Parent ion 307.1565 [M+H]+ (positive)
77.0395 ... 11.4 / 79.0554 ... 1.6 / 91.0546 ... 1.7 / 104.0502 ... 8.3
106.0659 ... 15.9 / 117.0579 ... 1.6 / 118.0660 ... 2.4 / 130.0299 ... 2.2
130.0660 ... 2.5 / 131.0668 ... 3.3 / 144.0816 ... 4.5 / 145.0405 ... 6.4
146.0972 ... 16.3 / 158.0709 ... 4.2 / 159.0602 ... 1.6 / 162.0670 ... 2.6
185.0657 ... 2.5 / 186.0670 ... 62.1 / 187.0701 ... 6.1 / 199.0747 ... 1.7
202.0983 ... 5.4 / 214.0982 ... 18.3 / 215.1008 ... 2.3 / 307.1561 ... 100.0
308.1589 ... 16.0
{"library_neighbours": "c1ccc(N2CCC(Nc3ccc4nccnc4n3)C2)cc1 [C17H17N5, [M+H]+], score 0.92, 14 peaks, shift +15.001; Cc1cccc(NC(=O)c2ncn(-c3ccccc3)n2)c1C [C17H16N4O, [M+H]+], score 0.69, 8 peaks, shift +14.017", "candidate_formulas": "C14H26O5S (-2.8 ppm), C12H20F2N4O3 (-3.7 ppm), C18H18N4O (+3.8 ppm), C16H28Cl2O (-8.2 ppm), C15H24F2O2S (+8.9 ppm); 27 CHNOPSFCl formulas within 10 ppm", "formula": "C18H18N4O", "precursor_ion": "C18H19N4O+", "smiles": "c1cccc2nc(NC3CCN(c4ccccc4)C3)[nH]c(=O)c12", "instrument": "Bruker timsTOF Pro 2", "collision_energy": "stepped 20/40/60 eV", "ccs": "168.8"}
